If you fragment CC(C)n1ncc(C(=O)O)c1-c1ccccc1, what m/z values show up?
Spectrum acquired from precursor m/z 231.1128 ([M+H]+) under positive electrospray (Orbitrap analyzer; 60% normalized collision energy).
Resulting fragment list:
large [above 30% of base peak]: [116.049 144.044 171.055]
medium [5-30%]: [41.038 43.054 77.038 89.038 95.049 104.049 115.054 128.049 130.028 134.060 143.060]
small [below 5%]: [91.054 105.044 118.065 142.052 144.081 154.029]
